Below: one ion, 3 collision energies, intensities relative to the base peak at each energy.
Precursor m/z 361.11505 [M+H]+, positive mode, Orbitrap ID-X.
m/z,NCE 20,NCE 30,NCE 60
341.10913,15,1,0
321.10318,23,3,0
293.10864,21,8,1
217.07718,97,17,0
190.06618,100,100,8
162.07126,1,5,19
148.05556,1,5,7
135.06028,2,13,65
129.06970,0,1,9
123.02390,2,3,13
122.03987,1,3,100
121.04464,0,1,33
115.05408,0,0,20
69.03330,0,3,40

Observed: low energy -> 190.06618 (C11H9FNO+) base peak; high energy -> 122.03987 (C7H5FN+) base peak.
Fragments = 341.10913 C19H15F2N2O2+; 321.10318 C19H14FN2O2+; 293.10864 C18H14FN2O+; 217.07718 C12H10FN2O+; 190.06618 C11H9FNO+; 162.07126 C10H9FN+; 122.03987 C7H5FN+; 121.04464 C8H6F+
Formula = C19H15F3N2O2
Smiles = c1ccccc1C(F)(F)C(=O)NCCc1coc(-c2ccc(F)cc2)n1
